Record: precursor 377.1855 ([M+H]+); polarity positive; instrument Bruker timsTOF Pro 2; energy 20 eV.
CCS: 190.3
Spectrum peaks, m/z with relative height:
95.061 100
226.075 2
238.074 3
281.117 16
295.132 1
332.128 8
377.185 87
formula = C18H25ClN6O
smiles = n1cc(C(=O)N(C)C)cc(Cl)c1N1CCCN(Cc2cnn(C)c2)CC1
